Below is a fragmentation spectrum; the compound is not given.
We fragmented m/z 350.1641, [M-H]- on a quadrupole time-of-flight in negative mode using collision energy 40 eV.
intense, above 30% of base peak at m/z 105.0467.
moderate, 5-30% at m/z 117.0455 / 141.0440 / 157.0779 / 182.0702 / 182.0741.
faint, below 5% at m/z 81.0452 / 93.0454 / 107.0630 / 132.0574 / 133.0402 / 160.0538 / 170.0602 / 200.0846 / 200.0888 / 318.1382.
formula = C19H21N5O2
smiles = COC1CC(c2ncc[nH]2)N(C(=O)c2ccc(-n3ccc(C)n3)cc2)C1
